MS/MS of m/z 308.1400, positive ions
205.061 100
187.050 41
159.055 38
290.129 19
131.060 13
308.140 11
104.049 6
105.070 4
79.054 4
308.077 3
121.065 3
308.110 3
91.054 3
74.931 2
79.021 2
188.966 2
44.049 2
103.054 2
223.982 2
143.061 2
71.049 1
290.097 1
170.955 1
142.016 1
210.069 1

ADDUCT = [M+H]+
FORMULA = C18H17N3O2
FRAGMENTS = 290.129 C18H16N3O+; 187.050 C10H7N2O2+; 159.055 C9H7N2O+; 131.060 C8H7N2+; 104.049 C7H6N+
NEUTRAL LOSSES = H2O (water) to 290.129
RDBE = 12
SMILES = Cc1ccc2c(=O)c(C(=O)Nc3ccc(C)c(C)c3)c[nH]c2n1
INSTRUMENT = Orbitrap ID-X
COLLISION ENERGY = NCE 20/30/60 merged
